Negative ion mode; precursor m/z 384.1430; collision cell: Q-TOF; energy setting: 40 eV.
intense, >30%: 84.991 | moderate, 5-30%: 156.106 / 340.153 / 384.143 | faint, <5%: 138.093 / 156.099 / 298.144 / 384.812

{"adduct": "[M-H]-", "neutral_mass": "385.1501", "candidate_formulas": "C19H22F3NO4 (+0.5 ppm), C19H25F2NO3S (-5.3 ppm), C12H25F2N7OS2 (-7.1 ppm), C13H21FN9O2P (-9.6 ppm); 93 CHNOPSFCl formulas within 10 ppm", "formula": "C19H22F3NO4", "fragments": "340.153 C18H21F3NO2-, 298.144 C18H20NO3-, 84.991 CF3O-", "smiles": "O=C(O)CCC1CCCN(C(=O)C2CC2c2ccccc2OC(F)(F)F)C1", "name": "3-(1-{2-[2-(trifluoromethoxy)phenyl]cyclopropanecarbonyl}piperidin-3-yl)propanoic acid"}
